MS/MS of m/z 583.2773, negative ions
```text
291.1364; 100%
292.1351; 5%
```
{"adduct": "[2M-H]-", "formula": "C15H20N2O4", "precursor_ion": "C30H39N4O8-", "fragments": "291.1364 C15H19N2O4-", "instrument": "Bruker timsTOF Pro 2", "collision_energy": "20 eV", "ccs": "233.4"}
